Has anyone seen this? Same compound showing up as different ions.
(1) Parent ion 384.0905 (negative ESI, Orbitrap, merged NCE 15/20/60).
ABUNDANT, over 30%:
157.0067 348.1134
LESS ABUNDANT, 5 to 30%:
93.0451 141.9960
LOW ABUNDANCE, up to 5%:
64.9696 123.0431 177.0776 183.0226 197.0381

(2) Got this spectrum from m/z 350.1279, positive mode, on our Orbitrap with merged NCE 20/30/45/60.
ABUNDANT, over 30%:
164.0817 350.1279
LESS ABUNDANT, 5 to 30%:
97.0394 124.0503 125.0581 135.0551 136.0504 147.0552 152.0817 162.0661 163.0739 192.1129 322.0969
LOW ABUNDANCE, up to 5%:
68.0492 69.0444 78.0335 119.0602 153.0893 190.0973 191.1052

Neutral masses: 349.1211 from 384.0905 as [M+Cl]-, 349.1206 from 350.1279 as [M+H]+.
Question: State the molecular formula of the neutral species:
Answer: C15H19N5O3S
Question: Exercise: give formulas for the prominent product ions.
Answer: from the [M+H]+ precursor, 322.0969 C13H16N5O3S+, 164.0817 C8H10N3O+, 163.0739 C8H9N3O+, 162.0661 C8H8N3O+, 124.0503 C5H6N3O+
Question: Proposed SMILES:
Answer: CCOc1nccnc1N1CCC(NS(=O)(=O)c2cccnc2)C1
Question: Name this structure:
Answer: N-[1-(3-ETHOXYPYRAZIN-2-YL)PYRROLIDIN-3-YL]PYRIDINE-3-SULFONAMIDE
